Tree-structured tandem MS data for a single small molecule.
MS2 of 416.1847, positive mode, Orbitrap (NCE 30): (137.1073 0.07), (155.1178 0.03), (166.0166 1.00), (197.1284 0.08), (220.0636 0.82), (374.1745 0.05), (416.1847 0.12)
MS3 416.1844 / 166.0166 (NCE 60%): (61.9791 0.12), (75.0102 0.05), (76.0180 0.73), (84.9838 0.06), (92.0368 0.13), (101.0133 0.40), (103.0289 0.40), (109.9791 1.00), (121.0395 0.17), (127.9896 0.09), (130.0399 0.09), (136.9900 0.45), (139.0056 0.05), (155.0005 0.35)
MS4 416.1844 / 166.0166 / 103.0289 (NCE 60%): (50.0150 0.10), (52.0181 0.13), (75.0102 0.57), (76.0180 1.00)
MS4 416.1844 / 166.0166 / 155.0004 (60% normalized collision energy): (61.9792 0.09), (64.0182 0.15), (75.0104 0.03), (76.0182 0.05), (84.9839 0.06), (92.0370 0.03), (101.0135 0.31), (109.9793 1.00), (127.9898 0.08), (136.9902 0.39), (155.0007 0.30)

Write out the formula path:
C21H27ClN5O2+, minus C14H22N2O2 gives C7H5ClN3+, minus CH2ClN gives C6H3N2+
{"adduct": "[M+H]+", "formula": "C21H26ClN5O2", "smiles": "CC(=O)N1CCN(CC#CCOC2CCN(c3ncc(C#N)cc3Cl)CC2)CC1"}
